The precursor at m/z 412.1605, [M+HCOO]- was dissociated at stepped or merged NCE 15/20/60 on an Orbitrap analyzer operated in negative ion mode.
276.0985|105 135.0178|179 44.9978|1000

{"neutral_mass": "367.1620", "formula": "C17H20F3N5O", "smiles": "O=C(c1cnn2c1CCCC2)N1CCC(n2ccc(C(F)(F)F)n2)CC1"}
